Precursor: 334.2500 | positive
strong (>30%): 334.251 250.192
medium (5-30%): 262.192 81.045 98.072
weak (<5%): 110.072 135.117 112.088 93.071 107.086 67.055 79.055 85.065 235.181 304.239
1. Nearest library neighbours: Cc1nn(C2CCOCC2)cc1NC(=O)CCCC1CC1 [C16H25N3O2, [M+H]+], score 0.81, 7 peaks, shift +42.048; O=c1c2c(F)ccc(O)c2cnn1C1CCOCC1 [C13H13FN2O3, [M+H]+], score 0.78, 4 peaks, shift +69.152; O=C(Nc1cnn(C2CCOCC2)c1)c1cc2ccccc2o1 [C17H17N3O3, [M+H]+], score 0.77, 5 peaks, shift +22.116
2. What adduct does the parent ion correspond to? [M+H]+
3. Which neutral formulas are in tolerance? C16H32FN3O3 (-0.1 ppm), C17H36NO3P (-1.7 ppm), C19H31N3O2 (+3.3 ppm), C12H28FN9O (+7.9 ppm); 10 CHNOPSFCl formulas within 10 ppm
4. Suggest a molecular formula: C19H31N3O2
5. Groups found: amide, pyrazole
6. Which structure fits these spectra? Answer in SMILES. Cc1nn(C2CCOCC2)cc1NC(=O)CCCC1CCCCC1
7. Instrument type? Bruker timsTOF Pro 2
8. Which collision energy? 20/40/60 eV combined
9. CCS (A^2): 198.0
